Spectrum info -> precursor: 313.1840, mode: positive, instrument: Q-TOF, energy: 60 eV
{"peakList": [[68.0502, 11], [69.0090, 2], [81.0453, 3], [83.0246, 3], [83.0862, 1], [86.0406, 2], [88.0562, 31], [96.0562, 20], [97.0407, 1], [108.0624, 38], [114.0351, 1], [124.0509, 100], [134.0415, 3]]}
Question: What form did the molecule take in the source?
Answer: [M+H]+
Question: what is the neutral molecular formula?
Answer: C15H22F2N4O
Question: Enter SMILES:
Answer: Cc1cc(NC(=O)N2CCC(F)(F)C2)nn1C1CCCCC1
Question: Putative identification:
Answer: N-(1-cyclohexyl-5-methyl-1H-pyrazol-3-yl)-3,3-difluoropyrrolidine-1-carboxamide
